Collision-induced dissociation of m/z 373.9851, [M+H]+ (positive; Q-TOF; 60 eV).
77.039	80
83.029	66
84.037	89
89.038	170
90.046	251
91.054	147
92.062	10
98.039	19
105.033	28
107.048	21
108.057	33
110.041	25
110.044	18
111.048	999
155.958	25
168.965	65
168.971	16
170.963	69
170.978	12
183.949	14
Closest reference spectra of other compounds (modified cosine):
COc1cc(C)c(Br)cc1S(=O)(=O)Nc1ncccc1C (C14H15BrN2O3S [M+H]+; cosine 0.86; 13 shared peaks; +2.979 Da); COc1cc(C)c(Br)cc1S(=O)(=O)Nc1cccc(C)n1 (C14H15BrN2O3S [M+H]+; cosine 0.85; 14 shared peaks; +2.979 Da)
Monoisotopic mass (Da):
372.9784
Formula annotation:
C14H13BrFNO3S
Structural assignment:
COc1cc(C)c(Br)cc1S(=O)(=O)Nc1ccc(F)cc1
